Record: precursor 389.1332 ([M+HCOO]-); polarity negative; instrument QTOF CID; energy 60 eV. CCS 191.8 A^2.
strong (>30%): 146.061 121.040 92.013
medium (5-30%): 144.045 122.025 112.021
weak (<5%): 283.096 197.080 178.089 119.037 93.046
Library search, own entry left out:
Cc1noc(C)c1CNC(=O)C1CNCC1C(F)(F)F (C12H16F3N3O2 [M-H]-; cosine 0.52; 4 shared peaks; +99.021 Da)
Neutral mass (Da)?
344.1348
Formulas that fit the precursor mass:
C16H19F3N2O3 (+0.6 ppm), C13H26ClFN2O3S (+3.9 ppm), C11H17F5N6O (-9.9 ppm); 71 CHNOPSFCl formulas within 10 ppm
Neutral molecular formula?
C16H19F3N2O3
Determine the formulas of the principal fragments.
146.061 C9H8NO-, 144.045 C9H6NO-, 121.040 C6H5N2O-, 112.021 C5H3FNO-, 92.013 C5H2NO-
Rings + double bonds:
7
Propose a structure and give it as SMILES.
COc1ccccc1CCC(=O)N1CC(C(N)=O)C(C(F)(F)F)C1
